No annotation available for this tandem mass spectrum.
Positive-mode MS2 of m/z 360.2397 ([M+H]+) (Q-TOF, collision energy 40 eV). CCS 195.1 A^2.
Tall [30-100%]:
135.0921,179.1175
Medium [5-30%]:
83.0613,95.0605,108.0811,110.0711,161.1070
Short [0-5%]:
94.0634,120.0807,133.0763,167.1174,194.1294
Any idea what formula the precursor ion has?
C19H30N5O2+
How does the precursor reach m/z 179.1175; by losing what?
C9H15N3O
Formula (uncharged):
C19H29N5O2
Which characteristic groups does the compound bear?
pyrazole
Structure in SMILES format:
Cc1c(NCC2CCCOC2c2cnn(C)c2)cnn1C1CCOCC1
